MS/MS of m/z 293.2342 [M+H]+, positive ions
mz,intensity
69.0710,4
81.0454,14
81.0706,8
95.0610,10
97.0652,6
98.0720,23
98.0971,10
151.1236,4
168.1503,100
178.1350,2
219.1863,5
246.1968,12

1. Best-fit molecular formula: C16H28N4O
2. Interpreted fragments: 246.1968 C15H24N3+, 168.1503 C9H18N3+, 98.0720 C4H8N3+, 95.0610 C5H7N2+, 81.0454 C4H5N2+
3. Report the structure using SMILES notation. Cc1c(NC(=O)C2(CN)CCCC2)cnn1CCC(C)C
4. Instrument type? Bruker timsTOF Pro 2
5. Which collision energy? 40 eV
6. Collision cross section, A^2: 184.5
